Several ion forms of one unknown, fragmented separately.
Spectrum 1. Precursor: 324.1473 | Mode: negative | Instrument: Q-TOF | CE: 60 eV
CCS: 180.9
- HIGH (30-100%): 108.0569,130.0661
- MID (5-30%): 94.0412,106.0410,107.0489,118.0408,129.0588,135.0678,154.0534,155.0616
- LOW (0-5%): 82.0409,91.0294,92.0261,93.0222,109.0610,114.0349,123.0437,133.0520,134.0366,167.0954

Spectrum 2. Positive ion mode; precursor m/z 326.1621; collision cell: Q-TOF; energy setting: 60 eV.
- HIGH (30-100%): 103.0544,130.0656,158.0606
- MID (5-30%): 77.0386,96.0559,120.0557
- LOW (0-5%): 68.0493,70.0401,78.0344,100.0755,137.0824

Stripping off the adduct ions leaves 325.1546 from 324.1473 as [M-H]-; 325.1548 from 326.1621 as [M+H]+.
Q: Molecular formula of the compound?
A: C17H19N5O2
Q: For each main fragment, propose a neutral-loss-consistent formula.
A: from the [M+H]+ precursor, 158.0606 C10H8NO+; 130.0656 C9H8N+; 120.0557 C6H6N3+; 96.0559 C4H6N3+; 77.0386 C6H5+
Q: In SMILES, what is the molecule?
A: COC1CC(c2ncn[nH]2)N(C(=O)c2cc3ccc(C)cc3[nH]2)C1
